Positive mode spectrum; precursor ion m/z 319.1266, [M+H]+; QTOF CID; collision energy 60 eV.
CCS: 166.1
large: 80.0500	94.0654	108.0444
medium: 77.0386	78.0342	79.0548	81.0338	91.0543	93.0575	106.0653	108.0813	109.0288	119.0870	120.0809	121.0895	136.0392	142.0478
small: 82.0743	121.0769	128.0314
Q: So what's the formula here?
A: C14H17F3N2O3
Q: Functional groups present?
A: amide, morpholine, trifluoromethyl
Q: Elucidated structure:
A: C1N(C(=O)c2ocnc2C2CC2)CC(C(F)(F)F)OC1(C)C
